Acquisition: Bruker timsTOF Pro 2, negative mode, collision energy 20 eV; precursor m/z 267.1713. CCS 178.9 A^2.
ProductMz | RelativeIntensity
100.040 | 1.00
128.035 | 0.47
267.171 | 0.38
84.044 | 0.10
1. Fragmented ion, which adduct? [M-H]-
2. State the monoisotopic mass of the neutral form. 268.1787
3. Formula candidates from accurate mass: C14H24N2O3 (-0.4 ppm), C8H25N6O2P (+3.4 ppm), C11H25FN2O4 (-4.7 ppm), C10H20N8O (+9.6 ppm); 11 CHNOPSFCl formulas within 10 ppm
4. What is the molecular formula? C14H24N2O3
5. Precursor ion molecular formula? C14H23N2O3-
6. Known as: 2-{[2-(decahydroquinolin-1-yl)-2-oxoethyl](methyl)amino}acetic acid
7. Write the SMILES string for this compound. CN(CC(=O)O)CC(=O)N1CCCC2CCCCC21
